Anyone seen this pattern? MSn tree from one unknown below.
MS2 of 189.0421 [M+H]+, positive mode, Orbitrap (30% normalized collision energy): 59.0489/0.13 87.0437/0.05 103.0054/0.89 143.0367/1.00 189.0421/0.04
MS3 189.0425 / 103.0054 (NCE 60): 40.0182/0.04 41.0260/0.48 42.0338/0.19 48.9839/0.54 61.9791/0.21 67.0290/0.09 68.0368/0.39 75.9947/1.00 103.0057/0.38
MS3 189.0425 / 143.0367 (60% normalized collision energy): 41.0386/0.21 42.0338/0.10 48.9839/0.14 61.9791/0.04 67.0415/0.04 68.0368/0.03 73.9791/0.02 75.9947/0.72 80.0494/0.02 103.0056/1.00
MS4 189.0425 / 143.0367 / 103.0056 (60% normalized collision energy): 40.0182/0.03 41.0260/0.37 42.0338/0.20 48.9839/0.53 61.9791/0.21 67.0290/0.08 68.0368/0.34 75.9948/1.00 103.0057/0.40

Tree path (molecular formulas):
C7H10ClN2O2+, minus C4H6O2 gives C3H4ClN2+
C7H10ClN2O2+, minus CH2O2 gives C6H8ClN2+, minus C3H4 gives C3H4ClN2+
What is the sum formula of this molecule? C7H9ClN2O2. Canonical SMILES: CC(C)(C(=O)O)n1cc(Cl)cn1. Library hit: 2-(4-chloro-1H-pyrazol-1-yl)-2-methylpropanoic acid.
